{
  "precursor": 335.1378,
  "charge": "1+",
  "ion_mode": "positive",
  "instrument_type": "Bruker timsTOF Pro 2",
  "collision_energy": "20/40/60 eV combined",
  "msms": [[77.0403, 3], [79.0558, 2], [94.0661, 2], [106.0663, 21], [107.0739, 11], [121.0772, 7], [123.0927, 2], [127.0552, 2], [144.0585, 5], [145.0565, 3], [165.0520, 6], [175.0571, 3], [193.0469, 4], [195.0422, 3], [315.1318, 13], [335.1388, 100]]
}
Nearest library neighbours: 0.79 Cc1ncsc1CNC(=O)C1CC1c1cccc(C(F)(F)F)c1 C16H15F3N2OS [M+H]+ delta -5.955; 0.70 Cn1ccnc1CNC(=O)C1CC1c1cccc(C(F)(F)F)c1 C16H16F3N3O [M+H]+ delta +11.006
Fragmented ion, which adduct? [M+H]+
Neutral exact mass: 334.1293
From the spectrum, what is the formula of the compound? C18H17F3N2O
MS2 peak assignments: 315.1318 C18H17F2N2O+, 193.0469 C11H7F2O+, 144.0585 C10H8O+
double_bond_equivalents: 10
Present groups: amide, benzene ring, pyridine, trifluoromethyl
Output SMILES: Cc1ccc(CNC(=O)C2CC2c2cccc(C(F)(F)F)c2)cn1
